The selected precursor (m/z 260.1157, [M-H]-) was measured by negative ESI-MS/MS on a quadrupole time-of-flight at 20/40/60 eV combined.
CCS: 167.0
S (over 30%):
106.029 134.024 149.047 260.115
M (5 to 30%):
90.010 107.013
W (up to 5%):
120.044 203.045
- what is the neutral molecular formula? C12H15N5O2
- Which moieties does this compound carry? amide; pyrazole; pyrimidine
- Name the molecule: N-[(1S)-2,2-dimethylcyclopropyl]-6-methyl-7-oxo-1H,6H,7H-pyrazolo[4,3-d]pyrimidine-3-carboxamide
- Elucidated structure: Cn1cnc2c(C(=O)NC3CC3(C)C)n[nH]c2c1=O
